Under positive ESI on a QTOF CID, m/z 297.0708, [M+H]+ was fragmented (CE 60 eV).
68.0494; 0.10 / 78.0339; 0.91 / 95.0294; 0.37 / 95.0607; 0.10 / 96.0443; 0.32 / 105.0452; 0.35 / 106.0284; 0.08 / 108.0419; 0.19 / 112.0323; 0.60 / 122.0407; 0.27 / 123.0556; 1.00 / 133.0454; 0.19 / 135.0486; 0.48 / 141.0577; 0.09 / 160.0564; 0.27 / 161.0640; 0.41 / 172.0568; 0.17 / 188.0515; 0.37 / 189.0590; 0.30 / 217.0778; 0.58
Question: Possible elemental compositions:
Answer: C21H9FO (-0.7 ppm), C13H13FN2O3S (+1.5 ppm), C11H15F3N2S2 (+2.2 ppm), C18H10F2O2 (-4.6 ppm), C21H12S (-8.3 ppm); 60 CHNOPSFCl formulas within 10 ppm
Question: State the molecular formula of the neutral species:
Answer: C13H13FN2O3S
Question: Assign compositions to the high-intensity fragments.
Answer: 217.0778 C12H10FN2O+; 123.0556 C6H7N2O+; 112.0323 C6H5FO+; 95.0294 C6H4F+; 78.0339 C5H4N+
Question: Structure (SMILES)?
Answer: CS(=O)(=O)NCc1ccc(Oc2cccc(F)c2)nc1
Question: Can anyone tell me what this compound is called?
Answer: N-{[6-(3-fluorophenoxy)pyridin-3-yl]methyl}methanesulfonamide
